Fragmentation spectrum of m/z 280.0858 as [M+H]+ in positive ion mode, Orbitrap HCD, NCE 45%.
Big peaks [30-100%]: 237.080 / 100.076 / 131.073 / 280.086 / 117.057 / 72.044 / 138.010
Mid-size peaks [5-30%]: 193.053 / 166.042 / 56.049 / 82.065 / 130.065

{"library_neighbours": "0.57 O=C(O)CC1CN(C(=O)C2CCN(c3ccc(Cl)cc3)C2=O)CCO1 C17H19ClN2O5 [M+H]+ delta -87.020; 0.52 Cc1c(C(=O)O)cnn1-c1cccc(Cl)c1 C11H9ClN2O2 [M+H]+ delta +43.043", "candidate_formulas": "C11H13N5O2S (-1.7 ppm), C11H19ClNO3P (-2.1 ppm), C6H16F2N3O5P (-3.7 ppm), C13H14ClN3O2 (+3.8 ppm); 17 CHNOPSFCl formulas within 5 ppm", "formula": "C13H14ClN3O2", "class": "Halobenzenes", "groups": "urea; benzene ring; morpholine; aryl chloride", "smiles": "O=C1N=C(N2CCOCC2)CN1c1ccc(Cl)cc1", "name": "Imepitoin"}
